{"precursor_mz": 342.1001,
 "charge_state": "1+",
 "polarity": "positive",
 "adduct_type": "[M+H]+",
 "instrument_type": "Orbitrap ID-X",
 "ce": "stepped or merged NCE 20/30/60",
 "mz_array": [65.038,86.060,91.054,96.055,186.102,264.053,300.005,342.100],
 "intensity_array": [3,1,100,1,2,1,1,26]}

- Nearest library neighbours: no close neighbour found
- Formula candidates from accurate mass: C9H17F5N3O3P (+0.2 ppm), C13H21F2NO3S2 (-0.8 ppm), C18H16ClN3O2 (-0.8 ppm), C15H20Cl2F3N (+1.0 ppm), C15H19NO6S (-1.4 ppm); 34 CHNOPSFCl formulas within 5 ppm
- Provide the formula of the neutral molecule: C18H16ClN3O2
- Peak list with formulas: 91.054 C7H7+
- Groups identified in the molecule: amide; benzene ring; pyrazole; aryl chloride
- Propose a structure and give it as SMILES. c1(Cn2cc(NC(=O)COc3ccccc3Cl)cn2)ccccc1
